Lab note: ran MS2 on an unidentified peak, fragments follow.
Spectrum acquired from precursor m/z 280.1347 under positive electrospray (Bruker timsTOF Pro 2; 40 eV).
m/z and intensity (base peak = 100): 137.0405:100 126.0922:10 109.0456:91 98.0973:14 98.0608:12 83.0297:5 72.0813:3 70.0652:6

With [M+H]+ as the ion type, we get M = 280.1347 - 1.0073 = 279.1274.
Mass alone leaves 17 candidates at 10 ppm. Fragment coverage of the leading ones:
C15H18FNO3 +1.3 ppm, 100%
C13H20F3NS +2.0 ppm, 91%
C12H19F2NO4 -2.8 ppm, 100%
C8H15F2N7O2 +6.8 ppm, 100%
Coverage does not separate C15H18FNO3 from C12H19F2NO4; the formula is C15H18FNO3 (+1.3 ppm, RDBE 7).
The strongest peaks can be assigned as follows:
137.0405 C8H6FO+, loss of C7H13NO2
126.0922 C7H12NO+, loss of C8H7FO2
109.0456 C7H6F+, loss of C8H13NO3; fluorobenzyl
98.0973 C6H12N+, loss of C9H7FO3
98.0608 C5H8NO+, loss of C10H11FO2
72.0813 C4H10N+, loss of C11H9FO3
70.0652 C4H8N+, loss of C11H11FO3; pyrrolinium (proline/pyrrolidine immonium)
Q: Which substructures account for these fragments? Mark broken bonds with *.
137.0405 *C(=O)c1cc(C)cc(F)c1
126.0922 *CC1CC(=O)N(CC)C1
109.0456 *c1cc(C)cc(F)c1
We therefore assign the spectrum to CCN1CC(COC(=O)c2cc(C)cc(F)c2)CC1=O, a compound of formula C15H18FNO3.
